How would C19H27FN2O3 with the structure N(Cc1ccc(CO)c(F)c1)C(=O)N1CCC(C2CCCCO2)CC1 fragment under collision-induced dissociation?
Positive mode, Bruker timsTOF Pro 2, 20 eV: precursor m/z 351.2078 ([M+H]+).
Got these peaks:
110.097 = 0.02 C7H12N+
135.117 = 0.03 C10H15+
138.072 = 0.04 C8H9FN+
152.144 = 0.11 C10H18N+
170.154 = 0.33 C10H20NO+
196.134 = 1.00
333.197 = 0.03 C19H26FN2O2+
351.208 = 0.27 C19H28FN2O3+
CCS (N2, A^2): 190.9
